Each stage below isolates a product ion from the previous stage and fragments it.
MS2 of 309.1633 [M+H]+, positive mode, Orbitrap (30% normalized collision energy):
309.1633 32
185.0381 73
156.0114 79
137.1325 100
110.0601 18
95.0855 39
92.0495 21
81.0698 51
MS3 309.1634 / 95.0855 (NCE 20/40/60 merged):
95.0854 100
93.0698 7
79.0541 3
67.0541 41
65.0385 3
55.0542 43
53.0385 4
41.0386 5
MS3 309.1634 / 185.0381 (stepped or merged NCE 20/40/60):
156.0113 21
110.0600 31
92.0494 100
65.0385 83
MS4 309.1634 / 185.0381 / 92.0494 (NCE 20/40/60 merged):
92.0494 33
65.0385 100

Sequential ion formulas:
C16H25N2O2S+, minus C9H14N2O2S gives C7H11+
C16H25N2O2S+, minus C9H16 gives C7H9N2O2S+, minus CH3NO2S gives C6H6N+
{"formula": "C16H24N2O2S", "class": "Benzenesulfonamides", "smiles": "CC1(C)CC2CC(C)(CN2S(=O)(=O)c2cccc(N)c2)C1"}
